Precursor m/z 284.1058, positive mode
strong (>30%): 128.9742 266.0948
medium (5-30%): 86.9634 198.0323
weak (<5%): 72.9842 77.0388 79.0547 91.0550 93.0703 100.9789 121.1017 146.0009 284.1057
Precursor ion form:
[M+H]+
What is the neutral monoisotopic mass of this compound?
283.0975
Formulas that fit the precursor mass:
C15H13F4N (+0.4 ppm), C7H18ClN7OS (+1.1 ppm), C14H18ClNO3 (+3.5 ppm), C11H22ClNO3S (-8.4 ppm); 29 CHNOPSFCl formulas within 10 ppm
What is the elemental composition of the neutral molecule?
C14H18ClNO3
Formula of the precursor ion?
C14H19ClNO3+
Determine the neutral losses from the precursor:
H2O (water) to 266.0948
What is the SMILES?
O=C(c1ccoc1Cl)N1CCCC1C1CCCC1O
Instrument:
Bruker timsTOF Pro 2
Which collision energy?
20/40/60 eV combined
CCS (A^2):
158.1
